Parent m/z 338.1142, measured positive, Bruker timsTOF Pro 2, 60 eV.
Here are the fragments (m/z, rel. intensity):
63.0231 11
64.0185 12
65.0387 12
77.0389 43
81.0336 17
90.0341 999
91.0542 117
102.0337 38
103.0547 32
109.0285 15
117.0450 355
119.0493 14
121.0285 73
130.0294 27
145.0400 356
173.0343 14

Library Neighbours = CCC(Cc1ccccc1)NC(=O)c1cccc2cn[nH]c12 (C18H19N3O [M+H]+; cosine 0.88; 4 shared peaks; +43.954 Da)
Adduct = [M+H]+
Neutral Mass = 337.1063
Formula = C18H15N3O4
Smiles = O=C(NCC1COc2ccccc2O1)c1n[nH]c(=O)c2ccccc12
